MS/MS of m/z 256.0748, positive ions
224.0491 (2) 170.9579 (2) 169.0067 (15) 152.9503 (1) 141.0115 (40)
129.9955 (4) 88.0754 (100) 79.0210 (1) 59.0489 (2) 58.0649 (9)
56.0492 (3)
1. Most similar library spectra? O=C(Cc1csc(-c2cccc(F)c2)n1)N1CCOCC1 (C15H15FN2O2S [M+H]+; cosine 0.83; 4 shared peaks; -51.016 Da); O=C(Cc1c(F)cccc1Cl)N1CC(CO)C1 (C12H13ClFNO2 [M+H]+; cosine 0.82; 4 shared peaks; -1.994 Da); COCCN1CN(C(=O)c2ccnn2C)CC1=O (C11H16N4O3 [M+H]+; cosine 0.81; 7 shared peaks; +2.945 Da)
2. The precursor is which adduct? [M+H]+
3. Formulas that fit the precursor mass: C10H13N3O3S (-0.9 ppm), C13H9F4N (+1.6 ppm), C8H7F2N7O (-1.9 ppm); 11 CHNOPSFCl formulas within 5 ppm
4. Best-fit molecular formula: C10H13N3O3S
5. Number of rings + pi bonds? 6
6. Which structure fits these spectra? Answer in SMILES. N1(CCOC)CN(C(=O)c2cscn2)CC1=O
7. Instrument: Orbitrap ID-X
8. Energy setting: NCE 20
